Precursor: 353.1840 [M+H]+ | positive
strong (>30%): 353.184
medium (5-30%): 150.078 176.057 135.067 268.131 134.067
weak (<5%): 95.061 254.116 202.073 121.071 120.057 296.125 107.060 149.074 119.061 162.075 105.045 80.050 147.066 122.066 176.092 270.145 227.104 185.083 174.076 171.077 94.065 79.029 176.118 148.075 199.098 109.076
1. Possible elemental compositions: C17H20N8O (+2.0 ppm), C18H28ClF3O (-3.8 ppm), C16H32O4S2 (+7.2 ppm); 46 CHNOPSFCl formulas within 10 ppm
2. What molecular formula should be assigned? C17H20N8O
3. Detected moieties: lactam; pyrazole
4. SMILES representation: Cc1nnc2ccc(NC3CC(=O)N(C4CC4)C3c3ccnn3C)nn12
5. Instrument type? Bruker timsTOF Pro 2
6. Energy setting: 20/40/60 eV combined
7. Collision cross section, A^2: 183.4
